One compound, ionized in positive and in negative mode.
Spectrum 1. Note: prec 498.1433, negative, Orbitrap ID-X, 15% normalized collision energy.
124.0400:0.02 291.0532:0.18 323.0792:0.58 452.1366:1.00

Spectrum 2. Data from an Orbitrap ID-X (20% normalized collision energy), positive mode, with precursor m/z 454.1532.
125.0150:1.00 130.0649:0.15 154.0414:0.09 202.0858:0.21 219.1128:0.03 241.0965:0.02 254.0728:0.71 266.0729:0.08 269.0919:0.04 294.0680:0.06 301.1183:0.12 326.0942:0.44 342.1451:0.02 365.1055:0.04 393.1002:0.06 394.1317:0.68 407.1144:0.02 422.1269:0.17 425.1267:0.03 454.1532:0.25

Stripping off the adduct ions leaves 453.1451 from 498.1433 as [M+HCOO]-; 453.1459 from 454.1532 as [M+H]+.
Formula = C24H24ClN3O4
Fragments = from the [M+H]+ precursor, 422.1269 C23H21ClN3O3+, 394.1317 C22H21ClN3O2+, 202.0858 C12H12NO2+, 130.0649 C9H8N+, 125.0150 C7H6Cl+
Class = Hybrid peptides
Smiles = COC(=O)C(Cc1c[nH]c2ccccc12)NC(=O)C1CC(=O)N(Cc2ccc(Cl)cc2)C1
